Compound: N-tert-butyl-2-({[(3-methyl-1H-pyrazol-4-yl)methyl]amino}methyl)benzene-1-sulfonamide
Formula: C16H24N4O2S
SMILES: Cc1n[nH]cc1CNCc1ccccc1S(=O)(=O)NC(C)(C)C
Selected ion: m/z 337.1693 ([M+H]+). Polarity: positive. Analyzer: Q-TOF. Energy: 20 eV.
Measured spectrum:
# over 30%
170.028 243.117
# 5 to 30%
74.097 95.061 187.055 337.170
Collision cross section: 181.3
